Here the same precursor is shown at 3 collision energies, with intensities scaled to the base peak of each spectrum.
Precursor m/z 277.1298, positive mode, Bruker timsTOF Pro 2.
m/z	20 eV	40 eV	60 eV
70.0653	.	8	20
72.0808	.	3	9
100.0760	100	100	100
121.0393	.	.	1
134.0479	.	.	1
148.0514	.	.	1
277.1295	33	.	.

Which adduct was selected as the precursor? [M+H]+. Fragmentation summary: 100.0760 C5H10NO+; 70.0653 C4H8N+. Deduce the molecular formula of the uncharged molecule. C13H16N4O3. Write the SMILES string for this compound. C(=O)(CN1CCOCC1)Nc1ccc2[nH]c(=O)[nH]c2c1.
